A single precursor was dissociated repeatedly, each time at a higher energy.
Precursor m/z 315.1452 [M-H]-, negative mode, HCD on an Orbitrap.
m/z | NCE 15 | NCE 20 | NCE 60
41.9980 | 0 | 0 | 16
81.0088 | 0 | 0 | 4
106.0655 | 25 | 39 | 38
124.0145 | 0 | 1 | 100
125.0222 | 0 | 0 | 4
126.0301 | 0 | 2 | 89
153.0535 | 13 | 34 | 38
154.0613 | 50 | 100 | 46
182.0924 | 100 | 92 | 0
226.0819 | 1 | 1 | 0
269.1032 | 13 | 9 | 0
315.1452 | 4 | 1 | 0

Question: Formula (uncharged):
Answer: C16H20N4O3
Question: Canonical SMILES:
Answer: CCOc1ncc(NC(=O)Nc2ccccc2C)c(OCC)n1
